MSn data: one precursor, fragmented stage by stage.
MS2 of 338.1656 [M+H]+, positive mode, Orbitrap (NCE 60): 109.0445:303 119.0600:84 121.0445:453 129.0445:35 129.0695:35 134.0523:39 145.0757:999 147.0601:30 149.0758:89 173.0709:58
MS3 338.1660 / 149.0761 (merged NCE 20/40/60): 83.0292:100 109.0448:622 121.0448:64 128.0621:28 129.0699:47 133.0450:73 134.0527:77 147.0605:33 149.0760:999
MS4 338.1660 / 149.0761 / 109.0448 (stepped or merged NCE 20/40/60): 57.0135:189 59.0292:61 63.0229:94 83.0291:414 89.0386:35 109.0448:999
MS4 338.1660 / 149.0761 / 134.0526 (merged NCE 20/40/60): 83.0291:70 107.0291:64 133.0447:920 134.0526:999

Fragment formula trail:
C20H21FN3O+, minus C10H11N3O gives C10H10F+, minus C3H4 gives C7H6F+
C20H21FN3O+, minus C10H11N3O gives C10H10F+, minus CH3 gives C9H7F+
Formula	C20H20FN3O
Smiles	Cc1cccn2c(CC(=O)NCC3(c4ccc(F)cc4)CC3)cnc12
